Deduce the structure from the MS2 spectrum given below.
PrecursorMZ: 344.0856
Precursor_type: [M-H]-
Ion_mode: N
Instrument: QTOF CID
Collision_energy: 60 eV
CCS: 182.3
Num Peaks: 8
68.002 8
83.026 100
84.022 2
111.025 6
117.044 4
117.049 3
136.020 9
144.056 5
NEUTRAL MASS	345.0925
PRECURSOR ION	C17H12F2N3O3-
FORMULA	C17H13F2N3O3
RDBE	12
GROUPS	amide; phenol; benzene ring; aryl fluoride
SMILES	o1nc(C(NC(=O)c2cc(F)ccc2O)c2ccccc2F)nc1C
